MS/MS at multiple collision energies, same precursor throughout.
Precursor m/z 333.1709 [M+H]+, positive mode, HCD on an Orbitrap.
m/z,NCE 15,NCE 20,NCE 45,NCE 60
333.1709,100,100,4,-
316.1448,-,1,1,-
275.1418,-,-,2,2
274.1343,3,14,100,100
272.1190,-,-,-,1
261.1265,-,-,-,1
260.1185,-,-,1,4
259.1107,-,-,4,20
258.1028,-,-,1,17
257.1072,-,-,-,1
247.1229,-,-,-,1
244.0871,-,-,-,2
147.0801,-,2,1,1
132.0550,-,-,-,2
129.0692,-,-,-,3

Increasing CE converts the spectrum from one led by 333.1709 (C20H21N4O+) to one led by 274.1343 (C18H16N3+).
fragments: 274.1343 C18H16N3+, 258.1028 C17H12N3+
formula: C20H20N4O
smiles: Cc1ccc(-c2nc3n(C)c4ccccc4n3c2CCC(N)=O)cc1
